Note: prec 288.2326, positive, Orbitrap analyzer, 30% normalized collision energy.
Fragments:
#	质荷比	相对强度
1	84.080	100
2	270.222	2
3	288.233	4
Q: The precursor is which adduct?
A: [M+H]+
Q: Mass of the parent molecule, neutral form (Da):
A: 287.2249
Q: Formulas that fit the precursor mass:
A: C19H29NO (+1.4 ppm), C16H30FNO2 (-2.6 ppm)
Q: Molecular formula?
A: C19H29NO
Q: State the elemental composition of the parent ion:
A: C19H30NO+
Q: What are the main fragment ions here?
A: 84.080 C5H10N+
Q: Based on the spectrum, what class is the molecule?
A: Organic nitrogen compounds > Organonitrogen compounds > Amines
Q: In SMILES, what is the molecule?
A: OC(CCN1CCCC1)(c1ccccc1)C1CCCCC1
Q: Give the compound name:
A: PROCYCLIDINE
